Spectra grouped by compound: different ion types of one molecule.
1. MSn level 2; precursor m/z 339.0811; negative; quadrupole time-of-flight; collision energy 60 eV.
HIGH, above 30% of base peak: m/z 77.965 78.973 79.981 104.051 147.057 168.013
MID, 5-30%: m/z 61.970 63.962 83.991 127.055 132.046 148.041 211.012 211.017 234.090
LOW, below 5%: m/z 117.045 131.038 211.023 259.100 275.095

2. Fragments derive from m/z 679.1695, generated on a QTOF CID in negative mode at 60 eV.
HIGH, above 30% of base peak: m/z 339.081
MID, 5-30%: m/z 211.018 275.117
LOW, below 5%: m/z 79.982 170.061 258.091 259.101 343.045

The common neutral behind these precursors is 340.0884 from 339.0811 as [M-H]-; 340.0884 from 679.1695 as [2M-H]-.
Formula	C18H16N2O3S
Fragments	from the [2M-H]- precursor, 339.081 C18H15N2O3S-, 211.018 C8H7N2O3S-, 79.982 H2NO2S-
Smiles	Cc1ccc(NC(=O)c2ccc3ccccc3c2)cc1S(N)(=O)=O
